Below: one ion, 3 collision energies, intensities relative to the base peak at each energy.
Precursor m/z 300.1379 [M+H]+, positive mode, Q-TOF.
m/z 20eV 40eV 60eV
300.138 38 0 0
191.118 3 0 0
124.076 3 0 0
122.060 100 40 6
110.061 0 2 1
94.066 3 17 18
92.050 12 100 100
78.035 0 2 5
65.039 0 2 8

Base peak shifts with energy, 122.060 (C7H8NO+) first, then 92.050 (C6H6N+) at the top of the ramp.
{"fragments": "122.060 C7H8NO+, 94.066 C6H8N+, 92.050 C6H6N+", "formula": "C13H21N3O3S", "smiles": "CCNS(=O)(=O)C1CCN(Cc2cccnc2OC)C1"}
